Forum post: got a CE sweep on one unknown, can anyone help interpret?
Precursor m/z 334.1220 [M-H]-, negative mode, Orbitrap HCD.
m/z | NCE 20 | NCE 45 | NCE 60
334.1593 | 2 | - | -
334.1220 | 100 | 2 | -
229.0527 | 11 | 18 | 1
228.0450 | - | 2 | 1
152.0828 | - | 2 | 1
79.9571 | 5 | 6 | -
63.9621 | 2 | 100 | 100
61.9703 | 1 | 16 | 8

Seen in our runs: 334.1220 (C16H20N3O3S-) tops the low-energy scan, 63.9621 (O2S-) tops the high-energy scan.
FORMULA: C16H21N3O3S
SMILES: Cc1cccc(CS(=O)(=O)Nc2cnn(C3CCOCC3)c2)c1
